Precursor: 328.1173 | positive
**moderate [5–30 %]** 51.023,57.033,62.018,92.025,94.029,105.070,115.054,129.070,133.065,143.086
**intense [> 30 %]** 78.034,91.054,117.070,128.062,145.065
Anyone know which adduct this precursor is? [M+H]+. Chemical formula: C18H17NO5. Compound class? Benzene and substituted derivatives / Nitrobenzenes. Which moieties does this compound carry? lactone; nitro; benzene ring. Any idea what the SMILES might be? O=C1OC(COc2ccccc2[N+](=O)[O-])CC1Cc1ccccc1. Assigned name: 3BDO. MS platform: Orbitrap ID-X. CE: NCE 60%.
